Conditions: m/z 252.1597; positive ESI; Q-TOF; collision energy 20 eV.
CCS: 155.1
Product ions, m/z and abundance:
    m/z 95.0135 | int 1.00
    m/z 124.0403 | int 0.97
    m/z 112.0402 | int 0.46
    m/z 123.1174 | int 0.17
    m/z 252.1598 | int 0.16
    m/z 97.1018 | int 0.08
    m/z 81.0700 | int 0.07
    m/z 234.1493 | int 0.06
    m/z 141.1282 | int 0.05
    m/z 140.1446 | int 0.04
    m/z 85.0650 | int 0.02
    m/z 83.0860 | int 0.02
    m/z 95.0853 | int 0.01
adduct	[M+H]+
formula	C14H21NO3
smiles	CC(C)(C)C1OCCC1CNC(=O)c1ccco1
